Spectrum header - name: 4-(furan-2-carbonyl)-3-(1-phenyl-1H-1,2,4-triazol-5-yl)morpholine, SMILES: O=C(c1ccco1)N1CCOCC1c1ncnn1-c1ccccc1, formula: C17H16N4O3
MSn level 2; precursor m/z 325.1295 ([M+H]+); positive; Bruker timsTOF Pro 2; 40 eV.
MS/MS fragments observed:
(95.0133 m/z, 100) (C5H3O2+)
(146.0721 m/z, 16) (C8H8N3+)
(180.0665 m/z, 8) (C9H10NO3+)
(138.0556 m/z, 3) (C7H8NO2+)
(188.0832 m/z, 3) (C10H10N3O+)
CCS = 170.5
